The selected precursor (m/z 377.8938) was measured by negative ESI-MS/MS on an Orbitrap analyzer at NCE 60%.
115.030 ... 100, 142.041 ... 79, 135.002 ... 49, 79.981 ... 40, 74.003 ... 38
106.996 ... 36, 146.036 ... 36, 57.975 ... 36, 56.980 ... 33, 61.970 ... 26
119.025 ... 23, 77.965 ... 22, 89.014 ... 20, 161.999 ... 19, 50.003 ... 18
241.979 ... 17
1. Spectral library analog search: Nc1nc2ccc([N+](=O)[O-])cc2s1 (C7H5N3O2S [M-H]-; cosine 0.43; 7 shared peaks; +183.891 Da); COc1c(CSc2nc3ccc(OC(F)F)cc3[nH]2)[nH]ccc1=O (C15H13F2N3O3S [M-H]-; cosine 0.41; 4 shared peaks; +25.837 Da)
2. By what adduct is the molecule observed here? [M-H]-
3. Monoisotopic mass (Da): 378.9022
4. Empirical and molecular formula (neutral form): C8H8Cl3N3O4S2
5. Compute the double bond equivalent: 5
6. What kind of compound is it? Benzenesulfonamides
7. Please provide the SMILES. Nc1cc(C(Cl)=C(Cl)Cl)c(S(N)(=O)=O)cc1S(N)(=O)=O
8. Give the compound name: Clorsulon
